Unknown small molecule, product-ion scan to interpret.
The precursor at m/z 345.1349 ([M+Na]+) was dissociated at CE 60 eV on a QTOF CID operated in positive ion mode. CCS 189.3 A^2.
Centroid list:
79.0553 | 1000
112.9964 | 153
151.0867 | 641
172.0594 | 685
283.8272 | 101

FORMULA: C17H23ClN2O2
SMILES: CC1(C)CC(NC(=O)N2CCC(O)C2c2ccc(Cl)cc2)C1
NAME: rac-(2R,3R)-2-(4-chlorophenyl)-N-(3,3-dimethylcyclobutyl)-3-hydroxypyrrolidine-1-carboxamide
